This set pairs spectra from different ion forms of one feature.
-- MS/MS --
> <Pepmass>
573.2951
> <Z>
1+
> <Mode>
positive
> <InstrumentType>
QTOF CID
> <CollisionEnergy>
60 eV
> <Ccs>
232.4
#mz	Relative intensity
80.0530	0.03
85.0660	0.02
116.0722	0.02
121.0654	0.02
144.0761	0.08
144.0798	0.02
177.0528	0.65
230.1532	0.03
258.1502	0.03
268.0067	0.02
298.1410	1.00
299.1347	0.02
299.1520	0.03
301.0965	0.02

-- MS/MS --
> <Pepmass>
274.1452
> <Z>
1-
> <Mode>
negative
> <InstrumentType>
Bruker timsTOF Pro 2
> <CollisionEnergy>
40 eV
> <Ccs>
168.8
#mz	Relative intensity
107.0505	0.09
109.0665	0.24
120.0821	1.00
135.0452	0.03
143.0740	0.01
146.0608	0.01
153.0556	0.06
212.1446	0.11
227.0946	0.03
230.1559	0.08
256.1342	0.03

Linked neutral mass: 275.1529 from 573.2951 as [2M+Na]+; 275.1525 from 274.1452 as [M-H]-
Anyone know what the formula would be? C16H21NO3
Q: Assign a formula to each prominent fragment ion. from the [M-H]- precursor, 230.1559 C15H20NO-; 212.1446 C15H18N-; 120.0821 C8H10N-; 109.0665 C7H9O-; 107.0505 C7H7O-
2D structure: Cc1cccc(NC(=O)CC2(C(=O)O)CCCC2)c1C
